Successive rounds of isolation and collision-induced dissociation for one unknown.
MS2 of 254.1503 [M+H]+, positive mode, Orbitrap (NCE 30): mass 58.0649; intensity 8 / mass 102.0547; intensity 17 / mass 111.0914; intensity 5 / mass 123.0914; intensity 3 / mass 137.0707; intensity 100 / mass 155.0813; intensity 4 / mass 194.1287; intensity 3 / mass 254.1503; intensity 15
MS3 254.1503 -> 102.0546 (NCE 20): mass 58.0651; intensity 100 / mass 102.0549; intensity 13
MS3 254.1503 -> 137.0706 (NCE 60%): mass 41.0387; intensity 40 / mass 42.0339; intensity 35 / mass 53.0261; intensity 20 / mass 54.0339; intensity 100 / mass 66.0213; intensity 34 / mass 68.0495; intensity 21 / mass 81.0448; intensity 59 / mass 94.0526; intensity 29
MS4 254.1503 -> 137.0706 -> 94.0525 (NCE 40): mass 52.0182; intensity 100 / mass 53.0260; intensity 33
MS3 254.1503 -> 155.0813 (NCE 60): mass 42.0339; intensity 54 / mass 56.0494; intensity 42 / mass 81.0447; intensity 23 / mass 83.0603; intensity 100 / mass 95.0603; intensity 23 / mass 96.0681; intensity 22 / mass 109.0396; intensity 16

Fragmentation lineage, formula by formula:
C12H20N3O3+ -(C8H12N2O)-> C4H8NO2+
C12H20N3O3+ -(C5H11NO2)-> C7H9N2O+ -(C2H3O)-> C5H6N2+
{"formula": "C12H19N3O3", "smiles": "CCc1cc(C(=O)N(CC)CCC(=O)O)n(C)n1"}
